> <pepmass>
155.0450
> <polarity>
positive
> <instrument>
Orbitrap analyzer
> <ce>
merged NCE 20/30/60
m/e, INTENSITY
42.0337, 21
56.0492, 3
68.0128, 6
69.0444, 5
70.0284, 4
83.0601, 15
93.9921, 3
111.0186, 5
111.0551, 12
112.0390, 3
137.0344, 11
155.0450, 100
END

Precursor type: [M+H]+. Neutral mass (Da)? 154.0378. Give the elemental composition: C6H6N2O3. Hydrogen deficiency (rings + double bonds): 5. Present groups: carboxylic acid, pyrazole. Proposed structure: O=C(O)c1cnn2c1OCC2.
